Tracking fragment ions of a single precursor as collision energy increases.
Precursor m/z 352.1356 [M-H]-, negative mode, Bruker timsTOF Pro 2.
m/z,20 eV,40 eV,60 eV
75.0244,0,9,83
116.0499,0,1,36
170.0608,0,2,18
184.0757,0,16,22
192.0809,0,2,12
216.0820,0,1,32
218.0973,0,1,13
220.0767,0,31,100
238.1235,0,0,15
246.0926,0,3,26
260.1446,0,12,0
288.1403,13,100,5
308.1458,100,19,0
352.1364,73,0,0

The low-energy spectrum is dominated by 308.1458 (C20H19FNO-), the high-energy spectrum by 220.0767 (C15H10NO-).
Assign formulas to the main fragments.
308.1458 C20H19FNO-; 260.1446 C19H18N-; 246.0926 C17H12NO-; 220.0767 C15H10NO-; 184.0757 C12H10NO-; 170.0608 C11H8NO-; 116.0499 C8H6N-; 75.0244 C6H3-
Which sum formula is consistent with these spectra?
C21H20FNO3
Connectivity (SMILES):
c1(C(=O)N2CC(c3ccccc3)C3CCCC32)ccc(C(=O)O)cc1F
Name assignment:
3-fluoro-4-{3-phenyl-octahydrocyclopenta[b]pyrrole-1-carbonyl}benzoic acid
